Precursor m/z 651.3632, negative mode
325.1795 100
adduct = [2M-H]-
neutral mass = 326.1855
formula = C17H22N6O
instrument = Bruker timsTOF Pro 2
collision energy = stepped 20/40/60 eV
